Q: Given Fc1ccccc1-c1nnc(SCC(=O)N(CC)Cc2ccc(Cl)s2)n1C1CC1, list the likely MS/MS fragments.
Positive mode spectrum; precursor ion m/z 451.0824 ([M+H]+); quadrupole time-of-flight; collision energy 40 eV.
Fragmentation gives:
(130.9726, 999);(149.0519, 48);(177.0466, 21);(208.0343, 49);(248.0654, 117);(276.0603, 170)
